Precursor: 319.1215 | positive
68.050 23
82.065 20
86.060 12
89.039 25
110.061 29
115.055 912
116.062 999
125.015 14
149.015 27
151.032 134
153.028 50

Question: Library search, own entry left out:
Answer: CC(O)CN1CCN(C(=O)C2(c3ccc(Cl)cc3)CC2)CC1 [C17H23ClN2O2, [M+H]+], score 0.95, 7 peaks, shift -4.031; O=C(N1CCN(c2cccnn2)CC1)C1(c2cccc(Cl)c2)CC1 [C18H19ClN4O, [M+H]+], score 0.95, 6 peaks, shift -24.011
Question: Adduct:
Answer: [M+H]+
Question: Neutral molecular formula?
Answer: C17H19ClN2O2
Question: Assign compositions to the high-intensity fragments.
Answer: 151.032 C9H8Cl+, 116.062 C9H8+, 115.055 C9H7+
Question: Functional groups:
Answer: amide, benzene ring, aryl chloride
Question: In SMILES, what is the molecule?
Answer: Cc1noc(C)c1CCC(=O)NC1CCc2c(Cl)cccc21
Question: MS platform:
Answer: Bruker timsTOF Pro 2
Question: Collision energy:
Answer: 60 eV
Question: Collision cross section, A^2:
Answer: 175.5
